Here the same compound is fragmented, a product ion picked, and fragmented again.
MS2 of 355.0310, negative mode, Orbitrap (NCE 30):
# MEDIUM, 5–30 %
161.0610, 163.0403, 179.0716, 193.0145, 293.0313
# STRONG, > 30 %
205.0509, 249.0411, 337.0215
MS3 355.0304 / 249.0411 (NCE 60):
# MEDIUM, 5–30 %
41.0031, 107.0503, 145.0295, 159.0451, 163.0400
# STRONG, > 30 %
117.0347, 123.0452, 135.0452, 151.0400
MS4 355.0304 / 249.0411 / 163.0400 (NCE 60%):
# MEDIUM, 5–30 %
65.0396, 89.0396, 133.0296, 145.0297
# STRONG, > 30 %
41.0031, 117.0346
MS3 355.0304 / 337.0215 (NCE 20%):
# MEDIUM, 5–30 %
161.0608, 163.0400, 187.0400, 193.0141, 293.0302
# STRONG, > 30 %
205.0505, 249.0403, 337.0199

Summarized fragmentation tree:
C14H11O11-, minus C2H2O5 gives C12H9O6-, minus C3H2O3 gives C9H7O3-
C14H11O11-, minus H2O gives C14H9O10-
Question: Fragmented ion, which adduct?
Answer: [M-H]-
Question: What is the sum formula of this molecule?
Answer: C14H12O11
Question: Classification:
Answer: Benzene and substituted derivatives
Question: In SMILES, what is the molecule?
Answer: O=C(O)CC(C(=O)O)C1c2c(cc(O)c(O)c2O)C(=O)OC1C(=O)O
Question: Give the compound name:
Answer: (2R)-2-[(3S)-3-carboxy-5,6,7-trihydroxy-1-oxo-3,4-dihydro-1H-2-benzopyran-4-yl]butanedioic acid
